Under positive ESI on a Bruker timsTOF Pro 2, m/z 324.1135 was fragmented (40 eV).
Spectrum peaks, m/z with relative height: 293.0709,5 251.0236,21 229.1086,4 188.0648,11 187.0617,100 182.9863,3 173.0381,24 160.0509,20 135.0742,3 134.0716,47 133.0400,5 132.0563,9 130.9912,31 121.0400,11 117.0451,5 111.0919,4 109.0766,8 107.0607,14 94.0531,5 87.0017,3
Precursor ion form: [M+H]+. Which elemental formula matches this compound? C13H17N5O3S. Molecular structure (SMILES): CNC(=O)c1cccnc1NS(=O)(=O)c1cn(C(C)C)cn1. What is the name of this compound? N-methyl-2-[1-(propan-2-yl)-1H-imidazole-4-sulfonamido]pyridine-3-carboxamide.
